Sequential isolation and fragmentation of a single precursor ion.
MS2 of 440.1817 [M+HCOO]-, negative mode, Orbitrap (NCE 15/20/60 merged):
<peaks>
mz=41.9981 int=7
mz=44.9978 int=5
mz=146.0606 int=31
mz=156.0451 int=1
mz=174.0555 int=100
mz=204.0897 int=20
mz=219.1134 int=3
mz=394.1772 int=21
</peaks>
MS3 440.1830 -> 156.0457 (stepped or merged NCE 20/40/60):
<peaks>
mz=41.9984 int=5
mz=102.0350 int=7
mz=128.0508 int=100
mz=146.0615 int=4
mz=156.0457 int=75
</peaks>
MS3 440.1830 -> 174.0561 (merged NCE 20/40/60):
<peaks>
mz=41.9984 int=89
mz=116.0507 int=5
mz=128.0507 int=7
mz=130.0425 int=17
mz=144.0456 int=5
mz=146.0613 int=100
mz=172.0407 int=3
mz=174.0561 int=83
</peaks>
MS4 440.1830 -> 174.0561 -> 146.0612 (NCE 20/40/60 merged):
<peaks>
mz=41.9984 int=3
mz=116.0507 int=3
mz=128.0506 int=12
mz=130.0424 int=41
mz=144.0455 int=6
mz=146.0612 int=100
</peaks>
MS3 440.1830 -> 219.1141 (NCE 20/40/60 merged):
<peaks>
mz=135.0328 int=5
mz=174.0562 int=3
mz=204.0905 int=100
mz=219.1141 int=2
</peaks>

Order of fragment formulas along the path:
C23H26N3O6- -(C13H20N2O5)-> C10H6NO-
C23H26N3O6- -(C13H18N2O4)-> C10H8NO2- -(CO)-> C9H8NO-
C23H26N3O6- -(C11H11NO4)-> C12H15N2O2-
{"formula": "C22H25N3O4", "smiles": "COc1ccc(C(=O)N2CCCC2)cc1NC(=O)NC1c2ccccc2CC1O"}
